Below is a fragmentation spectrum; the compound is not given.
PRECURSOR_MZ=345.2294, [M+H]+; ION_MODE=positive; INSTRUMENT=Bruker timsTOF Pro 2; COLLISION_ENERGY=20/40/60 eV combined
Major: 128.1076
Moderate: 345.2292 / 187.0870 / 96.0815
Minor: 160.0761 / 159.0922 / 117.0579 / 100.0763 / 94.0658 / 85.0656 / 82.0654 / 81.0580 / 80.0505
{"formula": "C19H28N4O2", "smiles": "COc1ccccc1-n1nccc1CN(C)CC1CC(OC)CN1C", "name": "{[(2S,4S)-4-methoxy-1-methylpyrrolidin-2-yl]methyl}({[1-(2-methoxyphenyl)-1H-pyrazol-5-yl]methyl})methylamine"}
